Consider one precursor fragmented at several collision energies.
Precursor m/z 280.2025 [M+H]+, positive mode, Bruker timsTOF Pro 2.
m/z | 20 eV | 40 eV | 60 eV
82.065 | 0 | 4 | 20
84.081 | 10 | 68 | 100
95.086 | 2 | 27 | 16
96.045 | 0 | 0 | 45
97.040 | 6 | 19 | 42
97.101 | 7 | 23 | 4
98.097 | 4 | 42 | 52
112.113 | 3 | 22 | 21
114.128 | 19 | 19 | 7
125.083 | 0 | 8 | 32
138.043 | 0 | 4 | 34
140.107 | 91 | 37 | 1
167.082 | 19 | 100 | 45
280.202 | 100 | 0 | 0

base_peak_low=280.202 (C15H26N3O2+); base_peak_high=84.081 (C5H10N+)
fragments: 167.082 C8H11N2O2+, 140.107 C8H14NO+, 138.043 C6H6N2O2+, 125.083 C7H11NO+, 114.128 C7H16N+, 112.113 C7H14N+, 98.097 C6H12N+, 97.101 C7H13+
formula: C15H25N3O2
smiles: CCCc1ncc(CNC(=O)N2CCCC(C)CC2)o1
name: 4-methyl-N-[(2-propyl-1,3-oxazol-5-yl)methyl]azepane-1-carboxamide
